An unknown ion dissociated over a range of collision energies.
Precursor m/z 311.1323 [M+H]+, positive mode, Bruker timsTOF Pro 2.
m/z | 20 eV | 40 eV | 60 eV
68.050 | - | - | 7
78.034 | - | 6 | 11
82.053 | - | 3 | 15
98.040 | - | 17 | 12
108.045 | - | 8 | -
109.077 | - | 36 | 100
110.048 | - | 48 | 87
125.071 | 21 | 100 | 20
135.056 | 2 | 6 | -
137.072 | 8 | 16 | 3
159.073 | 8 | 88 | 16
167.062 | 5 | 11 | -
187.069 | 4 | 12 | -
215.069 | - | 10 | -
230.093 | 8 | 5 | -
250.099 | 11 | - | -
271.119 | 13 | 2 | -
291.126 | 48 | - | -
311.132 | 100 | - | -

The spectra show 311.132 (C14H17F2N4O2+) as the strongest signal at low energy, with 109.077 (C6H9N2+) taking its place at high energy.
Which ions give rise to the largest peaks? 291.126 C14H16FN4O2+; 271.119 C14H15N4O2+; 187.069 C8H9F2N2O+; 167.062 C8H8FN2O+; 159.073 C7H9F2N2+; 125.071 C6H9N2O+; 110.048 C5H6N2O+; 109.077 C6H9N2+. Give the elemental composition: C14H16F2N4O2. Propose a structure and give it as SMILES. COc1cccnc1NC(=O)Cc1c(C)nn(C(F)F)c1C.
